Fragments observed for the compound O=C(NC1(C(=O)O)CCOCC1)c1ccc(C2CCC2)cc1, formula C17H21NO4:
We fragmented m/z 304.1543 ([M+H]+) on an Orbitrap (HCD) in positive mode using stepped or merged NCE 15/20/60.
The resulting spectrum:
<pre>
100.0756[8] (C5H10NO+)
103.0541[8] (C8H7+)
121.0647[5]
131.0491[88] (C9H7O+)
159.0805[100] (C11H11O+)
304.1548[7] (C17H22NO4+)
</pre>
